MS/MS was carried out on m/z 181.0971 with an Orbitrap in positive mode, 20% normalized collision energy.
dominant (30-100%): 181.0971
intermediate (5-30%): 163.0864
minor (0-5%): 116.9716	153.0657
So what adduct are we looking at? [M+H]+
Determine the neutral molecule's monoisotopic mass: 180.0899
Candidate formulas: C9H12N2O2 (-0.3 ppm), C4H13ClN6 (+4.5 ppm)
What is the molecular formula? C9H12N2O2
MS2 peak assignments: 163.0864 C9H11N2O+
Functional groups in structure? carboxylic acid; imidazole
Structural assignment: CC1CCCc2ncc(C(=O)O)n21
